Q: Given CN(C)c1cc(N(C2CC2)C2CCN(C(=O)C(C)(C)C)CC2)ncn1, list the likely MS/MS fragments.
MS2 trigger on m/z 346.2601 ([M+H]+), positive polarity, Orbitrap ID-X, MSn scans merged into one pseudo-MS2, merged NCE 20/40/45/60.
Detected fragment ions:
mz,intensity,formula
57.0696,823,C4H9+
65.0385,39,C5H5+
80.0368,82,C4H4N2+
84.0805,35,C5H10N+
90.0337,35,C6H4N+
92.0493,25,C6H6N+
95.0603,98,
109.0633,27,C5H7N3+
114.0912,42,C6H12NO+
120.0442,48,
146.0234,31,
166.1225,59,C10H16NO+
168.1382,155,C10H18NO+
179.1291,403,C9H15N4+
346.2593,999,C19H32N5O+
